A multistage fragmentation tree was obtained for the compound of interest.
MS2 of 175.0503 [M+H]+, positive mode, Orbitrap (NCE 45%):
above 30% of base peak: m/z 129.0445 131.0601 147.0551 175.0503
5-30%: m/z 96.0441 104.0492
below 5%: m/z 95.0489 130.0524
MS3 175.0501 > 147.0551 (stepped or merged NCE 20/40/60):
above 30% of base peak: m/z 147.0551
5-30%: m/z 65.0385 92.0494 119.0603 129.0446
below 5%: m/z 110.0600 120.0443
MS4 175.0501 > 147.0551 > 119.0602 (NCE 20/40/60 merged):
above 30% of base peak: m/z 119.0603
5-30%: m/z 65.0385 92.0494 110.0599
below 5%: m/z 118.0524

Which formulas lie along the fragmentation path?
C9H7N2O2+ -(CO)-> C8H7N2O+ -(CO)-> C7H7N2+
1. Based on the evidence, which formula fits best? C9H6N2O2
2. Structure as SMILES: O=C(O)c1cnc2cccnc2c1
